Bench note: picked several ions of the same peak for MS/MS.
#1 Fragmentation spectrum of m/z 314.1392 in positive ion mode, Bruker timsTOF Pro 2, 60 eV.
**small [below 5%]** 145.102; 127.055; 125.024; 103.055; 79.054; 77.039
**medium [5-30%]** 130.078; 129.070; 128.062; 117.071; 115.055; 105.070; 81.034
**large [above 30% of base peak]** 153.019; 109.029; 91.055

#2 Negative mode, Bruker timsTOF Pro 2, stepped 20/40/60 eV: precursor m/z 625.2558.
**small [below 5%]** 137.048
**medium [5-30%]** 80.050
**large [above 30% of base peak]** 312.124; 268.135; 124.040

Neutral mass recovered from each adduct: 313.1319 from 314.1392 as [M+H]+; 313.1315 from 625.2558 as [2M-H]-.
Determine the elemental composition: C18H19NO4. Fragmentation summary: from the [M+H]+ precursor, 153.019 C7H5O4+; 117.071 C9H9+; 115.055 C9H7+; 109.029 C6H5O2+; 91.055 C7H7+. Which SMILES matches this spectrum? Cc1cc(C(=O)O)oc1C(=O)NCC(c1ccccc1)C1CC1.
